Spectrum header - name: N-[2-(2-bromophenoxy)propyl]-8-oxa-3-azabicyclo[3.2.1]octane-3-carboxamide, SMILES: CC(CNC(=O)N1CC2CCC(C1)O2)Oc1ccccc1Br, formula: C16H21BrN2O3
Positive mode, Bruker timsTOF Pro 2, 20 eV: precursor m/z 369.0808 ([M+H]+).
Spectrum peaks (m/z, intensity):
114.092 10 C6H12NO+
140.071 44 C7H10NO2+
197.129 100 C10H17N2O2+
369.081 59 C16H22BrN2O3+
